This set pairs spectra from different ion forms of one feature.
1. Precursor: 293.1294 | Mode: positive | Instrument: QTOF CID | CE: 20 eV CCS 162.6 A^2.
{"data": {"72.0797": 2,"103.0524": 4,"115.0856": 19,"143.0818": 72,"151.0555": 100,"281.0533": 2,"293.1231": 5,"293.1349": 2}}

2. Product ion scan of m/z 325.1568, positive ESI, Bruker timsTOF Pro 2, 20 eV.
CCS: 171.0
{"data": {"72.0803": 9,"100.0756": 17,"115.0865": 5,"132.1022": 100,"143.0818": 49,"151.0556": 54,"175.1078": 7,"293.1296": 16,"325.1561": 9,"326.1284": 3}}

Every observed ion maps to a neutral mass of 324.1483 from 293.1294 as [M+H-CH3OH]+; 324.1495 from 325.1568 as [M+H]+.
Which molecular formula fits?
C16H21FN2O4
Label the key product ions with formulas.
from the [M+H]+ precursor, 293.1296 C15H18FN2O3+, 151.0556 C9H8FO+, 143.0818 C6H11N2O2+, 132.1022 C6H14NO2+, 100.0756 C5H10NO+
Give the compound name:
methyl 3-{[(6-fluoro-3,4-dihydro-2H-1-benzopyran-4-yl)carbamoyl]amino}-2,2-dimethylpropanoate
What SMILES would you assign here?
COC(=O)C(C)(C)CNC(=O)NC1CCOc2ccc(F)cc21
